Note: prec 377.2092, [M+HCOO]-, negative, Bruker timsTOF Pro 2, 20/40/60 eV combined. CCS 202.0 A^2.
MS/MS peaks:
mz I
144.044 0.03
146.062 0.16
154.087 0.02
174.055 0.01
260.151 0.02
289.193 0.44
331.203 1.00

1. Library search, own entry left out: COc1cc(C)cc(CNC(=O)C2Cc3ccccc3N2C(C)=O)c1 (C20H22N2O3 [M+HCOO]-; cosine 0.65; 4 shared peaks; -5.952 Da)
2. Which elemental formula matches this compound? C19H28N2O3
3. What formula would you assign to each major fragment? 331.203 C19H27N2O3-, 289.193 C17H25N2O2-, 146.062 C9H8NO-
4. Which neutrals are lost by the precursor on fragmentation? CH2O2 (formic acid from the adduct) to 331.203
5. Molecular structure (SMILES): CCOc1ccc(C2CC2NC(=O)C(NC(C)=O)C(C)(C)C)cc1
